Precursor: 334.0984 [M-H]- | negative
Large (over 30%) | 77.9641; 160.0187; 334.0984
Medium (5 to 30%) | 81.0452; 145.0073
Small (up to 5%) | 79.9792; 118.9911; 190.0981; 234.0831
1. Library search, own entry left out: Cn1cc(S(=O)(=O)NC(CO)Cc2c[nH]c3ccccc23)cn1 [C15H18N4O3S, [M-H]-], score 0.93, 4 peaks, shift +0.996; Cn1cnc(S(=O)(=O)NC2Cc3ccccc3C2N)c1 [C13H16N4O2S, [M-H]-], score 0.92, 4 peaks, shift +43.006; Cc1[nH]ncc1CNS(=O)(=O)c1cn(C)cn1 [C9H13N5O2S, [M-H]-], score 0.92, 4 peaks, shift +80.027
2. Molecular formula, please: C14H17N5O3S
3. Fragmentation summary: 160.0187 C4H6N3O2S-, 145.0073 C4H5N2O2S-, 81.0452 C4H5N2-, 79.9792 H2NO2S-, 77.9641 NO2S-
4. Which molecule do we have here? 1-methyl-N-[(2S,3R)-1-methyl-5-oxo-2-(pyridin-3-yl)pyrrolidin-3-yl]-1H-pyrazole-4-sulfonamide
5. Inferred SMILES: CN1C(=O)CC(NS(=O)(=O)c2cnn(C)c2)C1c1cccnc1
6. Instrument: Bruker timsTOF Pro 2
7. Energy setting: stepped 20/40/60 eV
8. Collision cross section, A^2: 191.1
